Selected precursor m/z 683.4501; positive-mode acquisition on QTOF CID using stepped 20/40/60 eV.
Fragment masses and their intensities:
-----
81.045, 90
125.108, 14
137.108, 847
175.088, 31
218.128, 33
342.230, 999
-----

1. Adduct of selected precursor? [2M+H]+
2. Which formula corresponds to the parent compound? C19H27N5O
3. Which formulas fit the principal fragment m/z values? 342.230 C19H28N5O+; 218.128 C12H16N3O+; 175.088 C10H11N2O+; 137.108 C8H13N2+; 81.045 C4H5N2+
4. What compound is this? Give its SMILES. CC(C)Cn1cc(CNCC2CC(=O)N(C)C2c2cccnc2)cn1
